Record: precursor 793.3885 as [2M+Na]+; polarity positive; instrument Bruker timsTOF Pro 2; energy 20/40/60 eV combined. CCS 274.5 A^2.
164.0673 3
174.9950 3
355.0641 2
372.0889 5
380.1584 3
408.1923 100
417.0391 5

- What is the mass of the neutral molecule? 385.2002
- Top-ranked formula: C21H27N3O4
- Label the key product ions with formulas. 380.1584 C19H23N3NaO4+
- Suggested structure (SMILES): CCOc1nc(C)ccc1C(=O)N1CCC(NC(=O)c2cc(C)oc2C)CC1
